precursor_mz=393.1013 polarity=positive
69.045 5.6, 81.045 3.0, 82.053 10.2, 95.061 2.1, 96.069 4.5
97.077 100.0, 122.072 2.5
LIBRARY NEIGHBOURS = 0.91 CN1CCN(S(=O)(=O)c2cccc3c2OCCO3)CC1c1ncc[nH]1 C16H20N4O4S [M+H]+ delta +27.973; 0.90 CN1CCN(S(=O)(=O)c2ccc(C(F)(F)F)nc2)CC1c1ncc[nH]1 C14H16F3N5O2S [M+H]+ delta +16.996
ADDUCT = [M+H]+
FORMULA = C15H16F4N4O2S
SMILES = c1(C2CN(S(=O)(=O)c3ccc(F)cc3C(F)(F)F)CCN2C)ncc[nH]1
INSTRUMENT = Bruker timsTOF Pro 2
COLLISION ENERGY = 60 eV
CCS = 173.5
